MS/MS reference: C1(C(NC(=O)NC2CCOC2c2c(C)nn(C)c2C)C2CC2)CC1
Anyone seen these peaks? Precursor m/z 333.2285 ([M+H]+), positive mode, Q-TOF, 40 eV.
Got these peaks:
178.135 999
196.145 954
95.086 865
166.135 810
123.092 541
161.108 465
111.092 463
109.076 428
